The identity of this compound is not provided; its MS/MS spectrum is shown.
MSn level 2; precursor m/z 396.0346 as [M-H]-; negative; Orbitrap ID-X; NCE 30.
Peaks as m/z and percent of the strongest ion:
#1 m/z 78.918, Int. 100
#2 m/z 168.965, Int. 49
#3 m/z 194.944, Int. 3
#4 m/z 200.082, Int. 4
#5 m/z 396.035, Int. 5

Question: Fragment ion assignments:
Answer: 200.082 C11H10N3O-; 168.965 C7H6Br-; 78.918 Br-
Question: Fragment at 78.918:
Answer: Br-
Question: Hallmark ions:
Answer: 78.918 = bromide
Question: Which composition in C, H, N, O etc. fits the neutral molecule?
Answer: C19H16BrN3O2
Question: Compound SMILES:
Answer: Cn1nc(-c2ccc(NC(=O)Cc3ccc(Br)cc3)cc2)ccc1=O
